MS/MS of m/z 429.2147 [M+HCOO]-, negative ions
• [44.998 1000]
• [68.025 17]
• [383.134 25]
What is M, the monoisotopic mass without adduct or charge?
384.2161
Which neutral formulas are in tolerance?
C21H28N4O3 (+0.9 ppm), C19H30F2N4S (+1.5 ppm), C20H32O7 (+4.4 ppm); 29 CHNOPSFCl formulas within 5 ppm
Deduce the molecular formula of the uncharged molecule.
C21H28N4O3
Precursor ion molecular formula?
C22H29N4O5-
Suggested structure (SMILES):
c1ccnn1CC1CC(O)C(NCc2ccc(C(=O)N3CCOCC3)cc2)C1
Instrument:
Orbitrap ID-X
Collision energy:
merged NCE 15/20/60
